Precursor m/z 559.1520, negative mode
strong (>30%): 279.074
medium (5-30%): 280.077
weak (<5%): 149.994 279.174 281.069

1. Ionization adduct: [2M-H]-
2. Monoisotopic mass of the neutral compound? 280.0806
3. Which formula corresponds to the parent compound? C9H14F2N4O2S
4. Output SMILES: CC(C)C(O)CNC(=O)Nc1nnc(C(F)F)s1
5. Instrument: Bruker timsTOF Pro 2
6. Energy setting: 20 eV
7. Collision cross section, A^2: 227.4
